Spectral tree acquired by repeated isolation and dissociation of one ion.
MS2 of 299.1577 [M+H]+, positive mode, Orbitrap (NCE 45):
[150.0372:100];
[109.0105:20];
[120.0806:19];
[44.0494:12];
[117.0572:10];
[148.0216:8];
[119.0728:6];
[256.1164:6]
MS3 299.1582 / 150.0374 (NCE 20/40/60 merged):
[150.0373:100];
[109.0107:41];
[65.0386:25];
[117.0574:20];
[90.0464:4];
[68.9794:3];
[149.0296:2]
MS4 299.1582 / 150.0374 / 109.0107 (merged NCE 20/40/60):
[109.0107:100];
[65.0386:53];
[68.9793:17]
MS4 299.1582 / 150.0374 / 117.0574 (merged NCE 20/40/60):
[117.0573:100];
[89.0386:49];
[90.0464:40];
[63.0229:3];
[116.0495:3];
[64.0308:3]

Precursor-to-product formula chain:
C18H23N2S+, minus C10H15N gives C8H8NS+, minus C2H3N gives C6H5S+
C18H23N2S+, minus C10H15N gives C8H8NS+, minus HS gives C8H7N+
Which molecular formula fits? C18H22N2S. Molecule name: Vortioxetine. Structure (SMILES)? Cc1ccc(Sc2ccccc2N2CCNCC2)c(C)c1.
